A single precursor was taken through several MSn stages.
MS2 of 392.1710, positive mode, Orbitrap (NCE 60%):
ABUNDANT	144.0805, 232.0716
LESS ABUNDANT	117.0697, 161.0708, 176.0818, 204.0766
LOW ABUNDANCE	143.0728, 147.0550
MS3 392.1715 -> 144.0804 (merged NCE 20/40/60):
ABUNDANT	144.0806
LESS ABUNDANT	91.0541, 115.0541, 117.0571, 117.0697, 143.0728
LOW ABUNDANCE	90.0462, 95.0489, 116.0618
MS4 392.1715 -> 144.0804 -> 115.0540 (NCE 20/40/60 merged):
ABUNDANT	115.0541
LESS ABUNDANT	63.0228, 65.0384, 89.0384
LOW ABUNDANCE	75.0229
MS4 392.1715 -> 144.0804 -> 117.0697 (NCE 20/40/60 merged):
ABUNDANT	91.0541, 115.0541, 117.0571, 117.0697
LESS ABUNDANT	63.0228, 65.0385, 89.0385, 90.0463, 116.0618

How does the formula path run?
C21H22N5O3+ -(C11H12N4O3)-> C10H10N+ -(CH3N)-> C9H7+
C21H22N5O3+ -(C11H12N4O3)-> C10H10N+ -(CHN)-> C9H9+
Which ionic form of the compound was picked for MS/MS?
[M+H]+
Deduce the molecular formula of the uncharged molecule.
C21H21N5O3
Proposed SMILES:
Cc1cc(C(=O)NCCc2c[nH]c3ccccc23)c2c(=O)n(C)c(=O)n(C)c2n1
Proposed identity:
N-[2-(1H-INDOL-3-YL)ETHYL]-1,3,7-TRIMETHYL-2,4-DIOXO-1H,2H,3H,4H-PYRIDO[2,3-D]PYRIMIDINE-5-CARBOXAMIDE
